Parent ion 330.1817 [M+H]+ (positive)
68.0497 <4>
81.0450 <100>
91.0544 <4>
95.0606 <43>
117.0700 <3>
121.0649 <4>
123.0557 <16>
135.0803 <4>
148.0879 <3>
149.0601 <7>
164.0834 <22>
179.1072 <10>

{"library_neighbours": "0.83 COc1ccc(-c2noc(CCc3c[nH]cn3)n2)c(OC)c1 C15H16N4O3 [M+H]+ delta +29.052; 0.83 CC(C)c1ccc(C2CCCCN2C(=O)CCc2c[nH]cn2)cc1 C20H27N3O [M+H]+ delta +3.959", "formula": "C18H23N3O3", "fragments": "179.1072 C11H15O2+, 164.0834 C8H10N3O+, 149.0601 C9H9O2+, 123.0557 C6H7N2O+, 121.0649 C8H9O+, 95.0606 C5H7N2+, 91.0544 C7H7+, 81.0450 C4H5N2+", "groups": "amide; methoxy; benzene ring; imidazole", "name": "1-(7,8-dimethoxy-2,3,4,5-tetrahydro-1H-3-benzazepin-3-yl)-3-(1H-imidazol-4-yl)propan-1-one", "smiles": "COc1cc2c(cc1OC)CCN(C(=O)CCc1c[nH]cn1)CC2", "instrument": "Bruker timsTOF Pro 2", "collision_energy": "60 eV", "ccs": "168.2"}
